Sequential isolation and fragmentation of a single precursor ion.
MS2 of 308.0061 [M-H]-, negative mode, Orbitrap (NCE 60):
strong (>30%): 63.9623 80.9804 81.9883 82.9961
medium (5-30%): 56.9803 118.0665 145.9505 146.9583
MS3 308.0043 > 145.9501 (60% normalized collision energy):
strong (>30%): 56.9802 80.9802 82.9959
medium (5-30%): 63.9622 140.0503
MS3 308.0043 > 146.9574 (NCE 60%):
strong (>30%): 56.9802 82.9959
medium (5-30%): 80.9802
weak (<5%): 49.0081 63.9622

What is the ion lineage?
C13H10NO4S2- -(C9H8NO2)-> C4H2O2S2-
C13H10NO4S2- -(C9H7NO2)-> C4H3O2S2-
1. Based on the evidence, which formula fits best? C13H11NO4S2
2. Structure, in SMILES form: O=C(O)c1cc(S(=O)(=O)N2CCc3ccccc32)cs1
